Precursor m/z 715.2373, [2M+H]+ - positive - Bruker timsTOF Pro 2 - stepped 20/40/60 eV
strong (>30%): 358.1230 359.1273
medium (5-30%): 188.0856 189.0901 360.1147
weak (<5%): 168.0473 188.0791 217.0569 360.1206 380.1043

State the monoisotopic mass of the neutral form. 357.1147. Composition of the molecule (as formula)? C18H19N3O3S. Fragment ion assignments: 168.0473 C8H10NOS+. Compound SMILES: COc1ccccc1-c1cc(NS(=O)(=O)c2ccc(C)cc2C)[nH]n1.
